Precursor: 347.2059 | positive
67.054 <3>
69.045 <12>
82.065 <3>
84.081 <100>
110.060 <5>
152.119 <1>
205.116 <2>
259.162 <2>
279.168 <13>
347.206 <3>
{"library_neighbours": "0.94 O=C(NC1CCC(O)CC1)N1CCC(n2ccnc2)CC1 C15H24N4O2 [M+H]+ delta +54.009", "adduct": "[M+H]+", "neutral_mass": "346.1980", "formula": "C16H25F3N4O", "diagnostic_ions": "84.081 = tetrahydropyridinium (piperidine type)", "groups": "urea; piperidine; imidazole; trifluoromethyl", "smiles": "CC(C)(C)CC(NC(=O)N1CCC(n2ccnc2)CC1)C(F)(F)F", "instrument": "Bruker timsTOF Pro 2", "collision_energy": "40 eV", "ccs": "180.3"}
